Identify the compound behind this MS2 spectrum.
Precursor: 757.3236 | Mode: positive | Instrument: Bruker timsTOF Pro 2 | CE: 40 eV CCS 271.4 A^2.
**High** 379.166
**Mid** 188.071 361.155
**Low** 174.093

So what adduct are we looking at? [2M+H]+
Q: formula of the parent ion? C44H45N4O8+
Best-fit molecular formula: C22H22N2O4
Putative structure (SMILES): C1C(C(=O)O)C(c2ccccc2)CN1C(=O)c1cccc(N2CCCC2=O)c1
What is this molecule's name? rac-(3R,4R)-1-[3-(2-oxopyrrolidin-1-yl)benzoyl]-4-phenylpyrrolidine-3-carboxylic acid
